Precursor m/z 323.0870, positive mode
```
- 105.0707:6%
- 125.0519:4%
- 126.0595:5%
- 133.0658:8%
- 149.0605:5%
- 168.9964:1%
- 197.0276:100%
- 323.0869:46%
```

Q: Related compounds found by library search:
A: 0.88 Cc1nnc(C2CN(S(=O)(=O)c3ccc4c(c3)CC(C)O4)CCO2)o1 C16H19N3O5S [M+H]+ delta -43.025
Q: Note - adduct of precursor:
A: [M+H]+
Q: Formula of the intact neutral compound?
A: C15H15FN2O3S
Q: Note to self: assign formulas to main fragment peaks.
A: 197.0276 C9H9O3S+, 125.0519 C6H6FN2+
Q: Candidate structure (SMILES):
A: CC1Cc2cccc(S(=O)(=O)N(C)c3ccc(F)cn3)c2O1
Q: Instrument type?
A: Bruker timsTOF Pro 2
Q: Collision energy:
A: 20 eV
Q: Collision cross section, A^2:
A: 163.1
